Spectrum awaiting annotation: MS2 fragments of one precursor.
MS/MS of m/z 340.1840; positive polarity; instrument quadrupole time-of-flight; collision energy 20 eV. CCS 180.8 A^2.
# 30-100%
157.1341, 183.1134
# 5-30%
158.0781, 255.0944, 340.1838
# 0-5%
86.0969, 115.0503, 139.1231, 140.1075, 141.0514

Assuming [M+H]+, subtracting the adduct gives 340.1840 - 1.0073 = 339.1767 Da for the neutral.
Candidate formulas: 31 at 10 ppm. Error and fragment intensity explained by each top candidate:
C14H24F3N3O3 -0.7 ppm, 94%
C17H23F2N3O2 +2.6 ppm, 100%
C14H27F2N3O2S -7.3 ppm, 94%
C17H23F2N3O2 accounts for the largest share of fragment intensity and is selected (+2.6 ppm, RDBE 7).
Product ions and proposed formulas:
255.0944 C12H13F2N2O2+, loss of C5H11N
183.1134 C9H15N2O2+, loss of C8H9F2N
158.0781 C8H10F2N+, loss of C9H14N2O2
157.1341 C8H17N2O+, loss of C9H7F2NO
140.1075 C8H14NO+, loss of C9H10F2N2O
115.0503 C4H7N2O2+, loss of C13H17F2N
This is N-cyclopentyl-3-({[2-(3,5-difluorophenyl)ethyl]carbamoyl}amino)propanamide (C17H23F2N3O2): O=C(CCNC(=O)NCCc1cc(F)cc(F)c1)NC1CCCC1
Isomeric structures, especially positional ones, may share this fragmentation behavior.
